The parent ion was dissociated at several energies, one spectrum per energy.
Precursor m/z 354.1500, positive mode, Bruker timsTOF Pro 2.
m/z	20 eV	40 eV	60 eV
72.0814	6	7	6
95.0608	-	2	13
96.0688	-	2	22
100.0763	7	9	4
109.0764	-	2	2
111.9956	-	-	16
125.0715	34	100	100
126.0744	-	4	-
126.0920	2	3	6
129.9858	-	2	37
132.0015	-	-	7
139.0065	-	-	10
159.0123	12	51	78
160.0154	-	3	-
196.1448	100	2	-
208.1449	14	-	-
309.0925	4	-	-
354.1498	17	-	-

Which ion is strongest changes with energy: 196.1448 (C10H18N3O+) at the low end, 125.0715 (C6H9N2O+) at the high end.
1. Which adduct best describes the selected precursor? [M+H]+
2. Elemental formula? C16H21ClFN5O
3. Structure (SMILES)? CCN1CCOC(CNc2ncc(Cl)cc2F)C1c1ccnn1C
